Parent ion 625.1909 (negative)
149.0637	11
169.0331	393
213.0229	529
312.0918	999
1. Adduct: [2M-H]-
2. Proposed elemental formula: C14H19NO5S
3. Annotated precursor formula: C28H37N2O10S2-
4. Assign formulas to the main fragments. 312.0918 C14H18NO5S-; 213.0229 C9H9O4S-; 169.0331 C8H9O2S-
5. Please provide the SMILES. O=S(=O)(c1cc(C(=O)O)c(C)cc1C)N1CC(O)(CC)C1
6. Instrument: Bruker timsTOF Pro 2
7. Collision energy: 40 eV
8. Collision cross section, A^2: 232.5
